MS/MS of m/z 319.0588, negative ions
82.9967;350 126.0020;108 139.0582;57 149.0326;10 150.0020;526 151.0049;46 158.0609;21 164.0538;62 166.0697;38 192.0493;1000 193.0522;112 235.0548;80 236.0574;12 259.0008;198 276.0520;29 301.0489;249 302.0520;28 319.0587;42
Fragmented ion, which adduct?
[M-H]-
Formula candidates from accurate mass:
C14H16Cl2F2N2 (+0.7 ppm), C15H16N2O2S2 (+2.4 ppm), C13H13N4O4P (-4.3 ppm); 89 CHNOPSFCl formulas within 10 ppm
MolecularFormula:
C15H16N2O2S2
What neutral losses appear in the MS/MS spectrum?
H2O (water) to 301.0489
Identity:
6-methyl-2-(thiophene-2-amido)-4,5,6,7-tetrahydro-1-benzothiophene-3-carboxamide
Give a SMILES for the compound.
CC1CCc2c(sc(NC(=O)c3cccs3)c2C(N)=O)C1
Instrument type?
Bruker timsTOF Pro 2
Which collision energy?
40 eV
Collision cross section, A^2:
173.7
